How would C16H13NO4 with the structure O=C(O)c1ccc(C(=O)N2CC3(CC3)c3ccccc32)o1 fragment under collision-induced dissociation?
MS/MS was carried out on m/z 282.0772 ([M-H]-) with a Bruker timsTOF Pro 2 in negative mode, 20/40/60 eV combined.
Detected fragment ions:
strong (>30%): 238.0869 144.0818 92.9975 196.0757
medium (5-30%): 194.0968 168.0814 109.0288 210.0537 166.0678 142.0649
weak (<5%): 179.0740 210.0925
